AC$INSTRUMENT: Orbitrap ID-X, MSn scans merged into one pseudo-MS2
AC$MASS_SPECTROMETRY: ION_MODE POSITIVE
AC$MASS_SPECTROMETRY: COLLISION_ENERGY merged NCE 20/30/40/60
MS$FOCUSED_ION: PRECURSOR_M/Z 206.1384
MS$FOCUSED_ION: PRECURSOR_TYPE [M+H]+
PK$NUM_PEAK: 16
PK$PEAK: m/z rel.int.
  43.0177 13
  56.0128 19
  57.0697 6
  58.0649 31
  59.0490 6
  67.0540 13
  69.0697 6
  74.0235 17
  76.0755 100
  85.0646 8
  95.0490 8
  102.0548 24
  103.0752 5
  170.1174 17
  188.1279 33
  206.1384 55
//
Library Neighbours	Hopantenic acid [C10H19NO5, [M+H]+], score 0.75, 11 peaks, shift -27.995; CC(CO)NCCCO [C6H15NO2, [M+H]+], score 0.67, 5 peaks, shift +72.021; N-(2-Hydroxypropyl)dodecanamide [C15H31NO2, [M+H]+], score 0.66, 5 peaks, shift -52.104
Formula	C9H19NO4
Precursor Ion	C9H20NO4+
Fragments	188.1279 C9H18NO3+, 76.0755 C3H10NO+, 58.0649 C3H8N+
Neutral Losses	H2O (water) to 188.1279
Class	Fatty Acyls / Fatty amides
Smiles	CC(C)(CO)C(O)C(=O)NCCCO
